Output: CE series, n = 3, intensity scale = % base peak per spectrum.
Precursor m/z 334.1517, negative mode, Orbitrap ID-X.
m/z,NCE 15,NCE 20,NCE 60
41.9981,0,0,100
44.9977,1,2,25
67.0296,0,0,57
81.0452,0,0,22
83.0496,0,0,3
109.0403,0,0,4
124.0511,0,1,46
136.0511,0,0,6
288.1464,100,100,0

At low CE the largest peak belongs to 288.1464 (C14H18N5O2-); by high CE, 41.9981 (CNO-) is largest.
Adduct: [M+HCOO]-
Formula: C14H19N5O2
Name: rac-2-{[(1R,2R)-2-hydroxy-4-[(1H-pyrazol-1-yl)methyl]cyclopentyl]amino}-6-methylpyrimidin-4-ol
Smiles: [nH]1c(NC2CC(Cn3cccn3)CC2O)nc(C)cc1=O
